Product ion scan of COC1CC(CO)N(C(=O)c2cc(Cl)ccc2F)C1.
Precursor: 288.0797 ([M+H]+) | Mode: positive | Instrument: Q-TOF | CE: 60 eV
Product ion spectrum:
{"Mz": [74.016, 93.014, 94.022, 108.985, 128.991, 143.007, 156.986],
 "I": [4, 4, 3, 32, 100, 3, 40]}
